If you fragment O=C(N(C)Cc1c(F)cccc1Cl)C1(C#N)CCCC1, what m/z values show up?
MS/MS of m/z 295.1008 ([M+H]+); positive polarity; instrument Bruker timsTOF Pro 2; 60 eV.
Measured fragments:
83.0290/78, 107.0292/371 [C7H4F+], 108.0369/252 [C7H5F+], 116.9907/103, 122.9999/25 [C7H4Cl+], 143.0063/999 [C7H5ClF+]
Ion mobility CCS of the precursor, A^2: 162.0
